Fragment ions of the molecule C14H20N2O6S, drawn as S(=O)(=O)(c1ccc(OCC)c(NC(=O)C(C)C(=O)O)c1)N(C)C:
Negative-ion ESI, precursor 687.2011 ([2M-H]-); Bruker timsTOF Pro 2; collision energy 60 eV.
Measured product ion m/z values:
{"peaks": {"215.0495": 100, "243.0808": 54, "243.0913": 8, "169.9914": 3}}
Ion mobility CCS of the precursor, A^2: 247.2
